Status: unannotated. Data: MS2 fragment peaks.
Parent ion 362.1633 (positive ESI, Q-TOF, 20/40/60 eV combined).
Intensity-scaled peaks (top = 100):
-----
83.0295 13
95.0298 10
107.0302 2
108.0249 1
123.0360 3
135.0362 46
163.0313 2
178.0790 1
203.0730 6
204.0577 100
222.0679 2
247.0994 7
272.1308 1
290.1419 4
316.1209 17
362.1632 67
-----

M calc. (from [M+H]+): 362.1633 - 1.0073 = 361.1560 Da
We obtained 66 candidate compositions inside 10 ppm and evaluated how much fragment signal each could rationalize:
C17H20FN5O3 +2.8 ppm, 100%
C15H22F3N5S +3.4 ppm, 93%
C11H21FN9O2P +5.6 ppm, 100%
Tie-break: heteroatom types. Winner C17H20FN5O3 (+2.8 ppm, RDBE 10); runner-up C11H21FN9O2P needs more element kinds.
Top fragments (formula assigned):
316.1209 C15H15FN5O2+, loss of ethanol (C2H6O)
290.1419 C14H17FN5O+, loss of C3H4O2
247.0994 C12H12FN4O+, loss of C5H9NO2
204.0577 C10H7FN3O+, loss of C7H14N2O2
203.0730 C10H8FN4+, loss of C7H13NO3
95.0298 C6H4F+, loss of C11H17N5O3
Fragment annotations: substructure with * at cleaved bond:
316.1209 *C(=O)N1CCN(C(=O)c2nc(C)n(-c3ccc(F)cc3)n2)CC1
290.1419 *N1CCN(C(=O)c2nc(C)n(-c3ccc(F)cc3)n2)CC1
204.0577 *C(=O)c1nc(C)n(-c2ccc(F)cc2)n1
95.0298 *c1ccc(F)cc1
With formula C17H20FN5O3, the structure that explains the spectrum is CCOC(=O)N1CCN(C(=O)c2nc(C)n(-c3ccc(F)cc3)n2)CC1.
